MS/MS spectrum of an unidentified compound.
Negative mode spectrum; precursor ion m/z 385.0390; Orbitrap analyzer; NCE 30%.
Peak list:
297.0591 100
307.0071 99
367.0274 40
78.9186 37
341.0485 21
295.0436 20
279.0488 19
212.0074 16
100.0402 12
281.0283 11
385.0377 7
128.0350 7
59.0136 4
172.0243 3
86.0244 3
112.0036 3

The [M-H]- assignment implies a neutral mass of 385.0390 + 1.0073 = 386.0463 Da.
Allowing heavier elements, C15H19BrN2O5 fits at -3.8 ppm (RDBE 7).
Explaining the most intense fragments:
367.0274 C15H16BrN2O4-, loss of water (H2O)
341.0485 C14H18BrN2O3-, loss of carbon dioxide (CO2)
307.0071 C13H12BrN2O2-, loss of C2H6O3
297.0591 C13H18BrN2O-, loss of C2O4
295.0436 C13H16BrN2O-, loss of C2H2O4
279.0488 C13H16BrN2-, loss of C2H2O5
212.0074 C9H11BrN-, loss of C6H7NO5
100.0402 C4H6NO2-, loss of C11H12BrNO3
78.9186 Br-, loss of C15H18N2O5; bromide
Rough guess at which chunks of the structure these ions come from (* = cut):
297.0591 *CN(C*)CC(=O)Nc1c(C)cc(C)c(Br)c1C
295.0436 *CN(C*)CC(=O)Nc1c(C)cc(C)c(Br)c1C
212.0074 *Nc1c(C)cc(C)c(Br)c1C
Compound: Mebrofenin. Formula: C15H19BrN2O5. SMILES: C(=O)(CN(CC(=O)O)CC(=O)O)Nc1c(C)cc(C)c(Br)c1C.
